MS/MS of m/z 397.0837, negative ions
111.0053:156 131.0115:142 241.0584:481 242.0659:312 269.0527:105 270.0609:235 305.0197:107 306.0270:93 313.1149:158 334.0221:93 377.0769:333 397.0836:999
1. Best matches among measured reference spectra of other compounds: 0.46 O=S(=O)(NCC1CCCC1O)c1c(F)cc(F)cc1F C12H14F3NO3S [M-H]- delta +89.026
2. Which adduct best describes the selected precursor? [M-H]-
3. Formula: C18H17F3N2O3S
4. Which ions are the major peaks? 377.0769 C18H15F2N2O3S-; 305.0197 C14H7F2N2O2S-; 131.0115 C6H2F3-; 111.0053 C6HF2-
5. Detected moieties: lactam; aniline nitrogen; sulfonamide; benzene ring; aryl fluoride
6. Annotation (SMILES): c1(NS(=O)(=O)c2c(F)cc(F)cc2F)ccc2c(c1)CCC(=O)N2CCC
7. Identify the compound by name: 2,4,6-trifluoro-N-(2-oxo-1-propyl-1,2,3,4-tetrahydroquinolin-6-yl)benzene-1-sulfonamide
8. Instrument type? Bruker timsTOF Pro 2
9. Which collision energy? stepped 20/40/60 eV
10. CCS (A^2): 188.5
